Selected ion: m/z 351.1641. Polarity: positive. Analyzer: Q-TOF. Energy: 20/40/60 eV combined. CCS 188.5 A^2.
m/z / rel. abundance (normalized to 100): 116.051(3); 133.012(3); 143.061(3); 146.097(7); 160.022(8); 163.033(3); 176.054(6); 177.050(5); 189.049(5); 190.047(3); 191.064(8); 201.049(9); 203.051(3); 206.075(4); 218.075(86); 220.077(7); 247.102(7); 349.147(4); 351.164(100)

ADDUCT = [M+H]+
NEUTRAL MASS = 350.1565
PRECURSOR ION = C20H23N4S+
FORMULA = C20H22N4S
RDBE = 12
SMILES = c1ccc2c(c1)CN(Cc1nc(N)c3c4c(sc3n1)CCCC4)CC2
